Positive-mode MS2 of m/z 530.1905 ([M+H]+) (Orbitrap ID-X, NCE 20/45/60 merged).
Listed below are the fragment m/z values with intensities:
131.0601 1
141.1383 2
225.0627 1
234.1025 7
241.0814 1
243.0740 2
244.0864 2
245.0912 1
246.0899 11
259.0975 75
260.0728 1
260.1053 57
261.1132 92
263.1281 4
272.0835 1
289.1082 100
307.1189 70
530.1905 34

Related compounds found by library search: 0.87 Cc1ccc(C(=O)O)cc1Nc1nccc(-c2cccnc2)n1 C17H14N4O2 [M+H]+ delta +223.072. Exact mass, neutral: 529.1838. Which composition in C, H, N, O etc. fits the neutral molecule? C28H22F3N7O. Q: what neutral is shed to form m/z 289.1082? C11H10F3N3. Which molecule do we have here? Nilotinib. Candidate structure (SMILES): Cc1cn(-c2cc(NC(=O)c3ccc(C)c(Nc4nccc(-c5cccnc5)n4)c3)cc(C(F)(F)F)c2)cn1.
